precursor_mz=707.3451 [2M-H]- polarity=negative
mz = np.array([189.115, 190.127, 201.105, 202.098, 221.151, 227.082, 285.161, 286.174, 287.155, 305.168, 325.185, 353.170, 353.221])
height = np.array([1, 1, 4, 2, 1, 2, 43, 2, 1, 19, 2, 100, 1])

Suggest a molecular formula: C18H24F2N2O3
Formula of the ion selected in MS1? C36H47F4N4O6-
Annotation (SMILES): Cc1cc(C(=O)N2CCC(OC(F)F)C2)ccc1NC(=O)CC(C)C
Instrument: Bruker timsTOF Pro 2
Which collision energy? 60 eV
Collision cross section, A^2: 258.5
